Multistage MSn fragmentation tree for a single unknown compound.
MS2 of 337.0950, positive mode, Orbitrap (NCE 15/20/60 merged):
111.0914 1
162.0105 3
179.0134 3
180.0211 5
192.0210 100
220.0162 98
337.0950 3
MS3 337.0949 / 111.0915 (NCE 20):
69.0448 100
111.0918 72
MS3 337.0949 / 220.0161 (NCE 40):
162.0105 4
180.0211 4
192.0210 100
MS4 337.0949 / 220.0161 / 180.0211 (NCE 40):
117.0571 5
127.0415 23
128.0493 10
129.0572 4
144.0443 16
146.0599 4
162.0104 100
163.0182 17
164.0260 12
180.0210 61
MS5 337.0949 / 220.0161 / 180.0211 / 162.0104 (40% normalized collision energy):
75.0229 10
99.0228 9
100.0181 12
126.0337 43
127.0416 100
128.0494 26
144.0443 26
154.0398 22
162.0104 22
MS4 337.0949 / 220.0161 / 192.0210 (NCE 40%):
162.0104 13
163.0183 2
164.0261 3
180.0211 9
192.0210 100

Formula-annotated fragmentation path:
C16H18ClN2O4+, minus C5H11NO2 gives C11H7ClNO2+, minus C2O gives C9H7ClNO+, minus H2O gives C9H5ClN+
C16H18ClN2O4+, minus C5H11NO2 gives C11H7ClNO2+, minus CO gives C10H7ClNO+
Question: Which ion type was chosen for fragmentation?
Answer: [M+H]+
Question: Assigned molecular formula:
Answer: C16H17ClN2O4
Question: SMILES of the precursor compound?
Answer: O=C(O)CCCCNC(=O)COc1ccc(Cl)c2cccnc12
